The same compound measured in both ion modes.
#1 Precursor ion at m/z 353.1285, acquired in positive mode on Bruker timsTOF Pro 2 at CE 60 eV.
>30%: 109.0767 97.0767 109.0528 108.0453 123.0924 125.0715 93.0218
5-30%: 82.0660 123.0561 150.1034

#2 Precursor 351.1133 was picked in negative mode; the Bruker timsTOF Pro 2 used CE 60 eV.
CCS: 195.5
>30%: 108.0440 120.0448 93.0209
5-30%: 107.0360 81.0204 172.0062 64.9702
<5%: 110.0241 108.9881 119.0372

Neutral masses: 352.1212 from 353.1285 as [M+H]+; 352.1206 from 351.1133 as [M-H]-.
FORMULA	C15H20N4O4S
FRAGMENTS	from the [M+H]+ precursor, 125.0715 C6H9N2O+, 123.0924 C7H11N2+, 109.0767 C6H9N2+, 108.0453 C6H6NO+, 97.0767 C5H9N2+
SMILES	COc1cncc(S(=O)(=O)NC2CCOC2c2cnn(C)c2C)c1
NAME	N-[(2R,3S)-2-(1,5-dimethyl-1H-pyrazol-4-yl)oxolan-3-yl]-5-methoxypyridine-3-sulfonamide
